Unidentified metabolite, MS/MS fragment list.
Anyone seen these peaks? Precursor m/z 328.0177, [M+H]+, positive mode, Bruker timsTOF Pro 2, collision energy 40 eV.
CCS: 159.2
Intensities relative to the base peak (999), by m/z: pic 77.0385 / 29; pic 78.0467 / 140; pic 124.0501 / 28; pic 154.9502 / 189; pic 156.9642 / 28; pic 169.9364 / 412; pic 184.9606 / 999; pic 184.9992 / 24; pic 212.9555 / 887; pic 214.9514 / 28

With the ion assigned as [M+H]+, the free molecule has mass 328.0177 - 1.0073 = 327.0104.
Allowing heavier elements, C13H14BrNO4 fits at -0.6 ppm (RDBE 7).
Going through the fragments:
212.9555 C8H6BrO2+, loss of C5H9NO2
184.9606 C7H6BrO+, loss of C6H9NO3
169.9364 C6H3BrO+, loss of C7H12NO3
154.9502 C6H4Br+, loss of C7H11NO4
78.0467 C6H6+, loss of C7H9BrNO4
Product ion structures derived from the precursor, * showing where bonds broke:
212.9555 *C(=O)c1cc(OC)ccc1Br
184.9606 *c1cc(OC)ccc1Br
169.9364 *Oc1ccc(Br)c(*)c1
154.9502 *c1ccc(Br)c(*)c1
Assigned: 2-[1-(2-bromo-5-methoxyphenyl)-N-cyclopropylformamido]acetic acid / C13H14BrNO4 / COc1ccc(Br)c(C(=O)N(CC(=O)O)C2CC2)c1
Some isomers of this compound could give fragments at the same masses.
